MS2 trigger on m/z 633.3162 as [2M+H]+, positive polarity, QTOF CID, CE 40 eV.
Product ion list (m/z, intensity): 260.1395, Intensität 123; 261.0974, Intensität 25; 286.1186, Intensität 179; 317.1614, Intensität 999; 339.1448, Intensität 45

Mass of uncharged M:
316.1535
State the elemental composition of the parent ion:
C32H41N8O6+
For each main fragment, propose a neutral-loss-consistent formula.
317.1614 C16H21N4O3+; 286.1186 C15H16N3O3+; 260.1395 C14H18N3O2+
What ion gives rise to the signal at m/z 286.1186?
C15H16N3O3+
Predicted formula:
C16H20N4O3
How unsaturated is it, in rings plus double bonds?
9
Functional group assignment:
amide, urea, benzene ring
Tentative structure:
CCC(C)c1cc(C(=O)Nc2cccc(NC(=O)NC)c2)on1
Name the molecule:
3-(butan-2-yl)-N-{3-[(methylcarbamoyl)amino]phenyl}-1,2-oxazole-5-carboxamide
